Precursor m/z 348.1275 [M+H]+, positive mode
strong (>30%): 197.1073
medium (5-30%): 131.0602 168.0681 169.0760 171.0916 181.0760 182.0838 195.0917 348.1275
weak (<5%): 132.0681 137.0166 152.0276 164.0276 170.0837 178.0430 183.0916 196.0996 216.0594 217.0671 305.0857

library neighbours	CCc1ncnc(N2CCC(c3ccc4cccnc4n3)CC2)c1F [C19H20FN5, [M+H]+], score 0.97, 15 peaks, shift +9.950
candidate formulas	C19H17N5S (-0.7 ppm), C21H18ClN3 (+3.7 ppm), C8H20ClF2N9S (-4.8 ppm); 35 CHNOPSFCl formulas within 5 ppm
formula	C19H17N5S
precursor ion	C19H18N5S+
fragments	197.1073 C13H13N2+; 195.0917 C13H11N2+; 182.0838 C12H10N2+; 181.0760 C12H9N2+; 171.0916 C11H11N2+; 169.0760 C11H9N2+; 168.0681 C11H8N2+; 131.0602 C8H7N2+
smiles	c12cnccc1sc(N1CCC(c3ccc4cccnc4n3)CC1)n2
name	2-(1-{[1,3]thiazolo[4,5-c]pyridin-2-yl}piperidin-4-yl)-1,8-naphthyridine
instrument	Orbitrap ID-X
collision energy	60% (normalized)
